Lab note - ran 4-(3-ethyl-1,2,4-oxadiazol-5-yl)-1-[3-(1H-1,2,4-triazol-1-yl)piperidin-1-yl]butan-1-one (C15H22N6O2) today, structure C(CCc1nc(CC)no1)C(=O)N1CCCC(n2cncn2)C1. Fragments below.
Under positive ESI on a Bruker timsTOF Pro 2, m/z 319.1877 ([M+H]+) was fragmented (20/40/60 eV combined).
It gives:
- above 30% of base peak: 139.0850 [C7H11N2O+]; 319.1885 [C15H23N6O2+]
- 5-30%: 71.0614 [C3H7N2+]; 153.1117 [C7H13N4+]; 167.0792; 168.0805; 251.1610 [C11H19N6O+]
